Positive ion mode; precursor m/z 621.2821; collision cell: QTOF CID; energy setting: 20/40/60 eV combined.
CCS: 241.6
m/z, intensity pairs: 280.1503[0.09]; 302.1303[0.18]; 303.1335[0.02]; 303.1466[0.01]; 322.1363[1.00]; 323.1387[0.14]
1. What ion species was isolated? [2M+Na]+
2. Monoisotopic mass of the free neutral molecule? 299.1468
3. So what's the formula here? C14H22FN3OS
